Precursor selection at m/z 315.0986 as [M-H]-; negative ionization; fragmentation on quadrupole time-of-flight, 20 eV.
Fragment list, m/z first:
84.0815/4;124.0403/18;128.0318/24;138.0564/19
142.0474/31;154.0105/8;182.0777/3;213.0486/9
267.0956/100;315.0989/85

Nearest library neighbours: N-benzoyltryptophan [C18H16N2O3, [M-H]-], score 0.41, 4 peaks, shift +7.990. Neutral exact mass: 316.1057. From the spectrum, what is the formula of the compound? C14H18F2N2O2S. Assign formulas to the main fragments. 267.0956 C13H13F2N2O2-, 142.0474 C7H6F2N-, 128.0318 C6H4F2N-. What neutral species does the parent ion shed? CH4S (methanethiol) to 267.0956. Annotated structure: CCC(CSC)N(C)C(=O)C(=O)Nc1cc(F)cc(F)c1.
